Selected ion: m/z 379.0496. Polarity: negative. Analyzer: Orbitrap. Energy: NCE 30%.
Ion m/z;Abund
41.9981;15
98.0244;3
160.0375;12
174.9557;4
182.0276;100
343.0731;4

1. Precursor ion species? [M+Cl]-
2. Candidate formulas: C15H15F3N2O2S (-1.3 ppm), C14H18Cl2N4O2 (-1.4 ppm), C23H11F3 (-3.2 ppm), C10H18F6N2S2 (-4.0 ppm); 55 CHNOPSFCl formulas within 5 ppm
3. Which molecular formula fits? C15H15F3N2O2S
4. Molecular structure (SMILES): CC(O)(CNC(=O)Nc1cccc(C(F)(F)F)c1)c1cccs1
